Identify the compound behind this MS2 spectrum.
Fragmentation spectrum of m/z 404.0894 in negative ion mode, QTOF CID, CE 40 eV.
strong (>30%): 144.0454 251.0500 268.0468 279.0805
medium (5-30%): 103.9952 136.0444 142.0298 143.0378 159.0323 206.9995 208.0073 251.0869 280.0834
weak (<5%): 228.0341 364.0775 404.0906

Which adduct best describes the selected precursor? [M-H]-
Formula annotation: C16H18F3N3O4S
Give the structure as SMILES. CCN(CC)S(=O)(=O)c1ccc2nc(O)cc(C(=O)NCC(F)(F)F)c2c1
